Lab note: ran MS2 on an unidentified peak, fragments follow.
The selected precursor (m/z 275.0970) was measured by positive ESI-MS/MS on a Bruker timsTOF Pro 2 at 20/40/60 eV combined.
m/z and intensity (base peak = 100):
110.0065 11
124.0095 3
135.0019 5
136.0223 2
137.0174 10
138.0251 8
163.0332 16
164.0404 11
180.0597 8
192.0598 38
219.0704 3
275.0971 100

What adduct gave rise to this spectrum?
[M+H]+
Computed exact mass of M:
274.0888
Precursor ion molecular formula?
C13H15N4OS+
Top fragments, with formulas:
192.0598 C9H10N3S+, 164.0404 C8H8N2S+, 163.0332 C8H7N2S+
Suggest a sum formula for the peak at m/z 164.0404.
C8H8N2S+
Name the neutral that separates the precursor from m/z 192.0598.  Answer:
C4H5NO
Molecular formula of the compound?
C13H14N4OS
RDB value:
9
Functional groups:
aniline nitrogen, thiophene, pyrimidine
Propose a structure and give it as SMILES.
CCc1nc(NCc2nocc2C)c2ccsc2n1
